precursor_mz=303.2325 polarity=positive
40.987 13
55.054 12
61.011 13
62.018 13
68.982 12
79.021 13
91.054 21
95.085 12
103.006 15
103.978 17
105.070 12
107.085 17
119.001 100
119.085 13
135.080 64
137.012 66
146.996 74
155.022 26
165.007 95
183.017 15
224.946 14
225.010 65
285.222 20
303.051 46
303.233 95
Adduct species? [M+H-H2O]+. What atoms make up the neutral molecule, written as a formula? C20H32O3. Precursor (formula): C20H31O2+. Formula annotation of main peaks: 285.222 C20H29O+; 135.080 C9H11O+; 119.085 C9H11+; 107.085 C8H11+; 105.070 C8H9+; 95.085 C7H11+; 91.054 C7H7+; 55.054 C4H7+. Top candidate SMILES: CC1=CC(=O)CC2C1(C)CCC(C)C2(C)CCC(C)CC(=O)O. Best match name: DITERPENE DERIV 329. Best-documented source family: Asteraceae. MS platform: Orbitrap ID-X, MSn scans merged into one pseudo-MS2. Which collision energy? merged NCE 20/30/40/60.
